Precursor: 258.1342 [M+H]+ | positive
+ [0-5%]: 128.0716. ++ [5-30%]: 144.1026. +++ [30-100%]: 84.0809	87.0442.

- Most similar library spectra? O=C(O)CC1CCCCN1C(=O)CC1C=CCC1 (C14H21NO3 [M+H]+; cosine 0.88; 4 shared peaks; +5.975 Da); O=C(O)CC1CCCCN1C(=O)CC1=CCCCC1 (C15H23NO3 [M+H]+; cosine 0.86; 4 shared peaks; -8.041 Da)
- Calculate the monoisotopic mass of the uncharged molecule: 257.1263
- Which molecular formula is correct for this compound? C12H19NO5
- Do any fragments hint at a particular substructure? 84.0809 = tetrahydropyridinium (piperidine type)
- Functional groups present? carboxylic acid; amide; piperidine
- In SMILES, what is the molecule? O=C(O)CC1CCCCN1C(=O)C1COCCO1
- MS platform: Bruker timsTOF Pro 2
- CE: 40 eV
- Collision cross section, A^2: 151.6
